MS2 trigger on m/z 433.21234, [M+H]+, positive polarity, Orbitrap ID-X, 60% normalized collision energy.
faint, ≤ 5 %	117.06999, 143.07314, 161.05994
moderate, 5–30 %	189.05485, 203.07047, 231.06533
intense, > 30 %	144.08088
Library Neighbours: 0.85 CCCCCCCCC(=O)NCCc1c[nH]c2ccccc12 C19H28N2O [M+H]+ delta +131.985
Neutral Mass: 432.2049
Formula: C26H28N2O4
Class: Phenylpropanoids and polyketides / Coumarins and derivatives
Name: N-[2-(1H-indol-3-yl)ethyl]-3-[4-methyl-2-oxo-7-(propan-2-yloxy)-2H-chromen-6-yl]propanamide
Smiles: Cc1cc(=O)oc2cc(OC(C)C)c(CCC(=O)NCCc3c[nH]c4ccccc34)cc12
